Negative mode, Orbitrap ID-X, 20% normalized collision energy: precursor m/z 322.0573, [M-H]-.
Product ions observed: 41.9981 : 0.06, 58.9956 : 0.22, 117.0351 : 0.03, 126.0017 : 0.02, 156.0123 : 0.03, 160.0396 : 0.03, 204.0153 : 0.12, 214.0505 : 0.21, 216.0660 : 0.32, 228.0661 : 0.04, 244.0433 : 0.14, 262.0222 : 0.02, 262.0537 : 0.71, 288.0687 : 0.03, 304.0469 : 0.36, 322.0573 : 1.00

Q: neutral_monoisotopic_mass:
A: 323.0650
Q: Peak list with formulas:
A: 304.0469 C15H14NO2S2-; 262.0537 C13H12NO3S-; 216.0660 C12H10NO3-
Q: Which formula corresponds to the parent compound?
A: C15H17NO3S2
Q: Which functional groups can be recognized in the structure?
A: amide; alcohol; thioether; benzene ring; furan
Q: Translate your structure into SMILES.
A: O=C(NCC1(O)CSCCSC1)c1cc2ccccc2o1
